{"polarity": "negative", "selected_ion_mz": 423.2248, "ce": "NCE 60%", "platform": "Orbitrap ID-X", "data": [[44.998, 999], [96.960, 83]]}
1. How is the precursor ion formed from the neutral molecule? [M+HCOO]-
2. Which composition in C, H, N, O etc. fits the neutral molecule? C19H30N4O4
3. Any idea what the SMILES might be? CCC(=O)N1CC2OC(=O)N(C3CCN(CC(=O)N(C)C4CC4)CC3)C2C1
